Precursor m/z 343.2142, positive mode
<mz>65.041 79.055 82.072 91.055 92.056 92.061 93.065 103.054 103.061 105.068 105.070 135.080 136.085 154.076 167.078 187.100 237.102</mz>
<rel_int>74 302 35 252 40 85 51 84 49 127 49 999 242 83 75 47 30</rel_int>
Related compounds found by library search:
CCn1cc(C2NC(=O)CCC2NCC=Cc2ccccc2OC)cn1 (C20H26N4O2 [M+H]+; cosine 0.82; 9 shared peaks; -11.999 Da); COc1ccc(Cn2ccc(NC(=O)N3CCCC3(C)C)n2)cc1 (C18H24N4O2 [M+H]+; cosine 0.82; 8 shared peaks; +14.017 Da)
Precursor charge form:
[M+H]+
Formula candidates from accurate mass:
C12H26N10S (+1.9 ppm), C19H26N4O2 (+3.9 ppm), C15H31FO7 (+4.5 ppm), C16H30ClF3N2 (+5.7 ppm); 32 CHNOPSFCl formulas within 10 ppm
Assigned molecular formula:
C19H26N4O2
Structure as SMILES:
COc1ccc(CNC2CCC(=O)N(C)C2c2ccnn2C)c(C)c1
Which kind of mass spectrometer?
Bruker timsTOF Pro 2
Energy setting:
60 eV
Collision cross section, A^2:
272.4
